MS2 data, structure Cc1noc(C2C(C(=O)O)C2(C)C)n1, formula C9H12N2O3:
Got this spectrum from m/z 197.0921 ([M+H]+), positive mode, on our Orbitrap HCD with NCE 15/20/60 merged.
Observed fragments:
big peaks	67.0539 [C5H7+]; 83.0238 [C3H3N2O+]; 179.0815 [C9H11N2O2+]
mid-size peaks	65.0383 [C5H5+]; 86.0032; 95.0490 [C6H7O+]; 151.0866 [C8H11N2O+]; 197.0920 [C9H13N2O3+]
small peaks	41.0384 [C3H5+]; 56.0128; 76.9979; 94.0650; 106.9999; 123.0439; 141.0546
